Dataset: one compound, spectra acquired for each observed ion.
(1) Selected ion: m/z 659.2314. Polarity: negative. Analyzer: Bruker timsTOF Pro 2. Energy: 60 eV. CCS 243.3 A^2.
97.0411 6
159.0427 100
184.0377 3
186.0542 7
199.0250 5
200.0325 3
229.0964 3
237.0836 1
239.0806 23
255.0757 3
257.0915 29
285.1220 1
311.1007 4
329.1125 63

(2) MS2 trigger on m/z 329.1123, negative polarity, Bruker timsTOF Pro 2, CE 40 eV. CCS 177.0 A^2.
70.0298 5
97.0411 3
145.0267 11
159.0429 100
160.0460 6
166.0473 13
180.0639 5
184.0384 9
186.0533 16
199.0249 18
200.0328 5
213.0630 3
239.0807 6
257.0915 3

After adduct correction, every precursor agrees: 330.1193 from 659.2314 as [2M-H]-; 330.1196 from 329.1123 as [M-H]-.
FORMULA	C15H17F3N2O3
FRAGMENTS	from the [2M-H]- precursor, 239.0806 C12H10F3N2-; 229.0964 C11H12F3N2-; 159.0427 C8H6F3-; 97.0411 C4H5N2O-
SMILES	O=C(O)CCN1CCN(Cc2ccc(C(F)(F)F)cc2)C(=O)C1
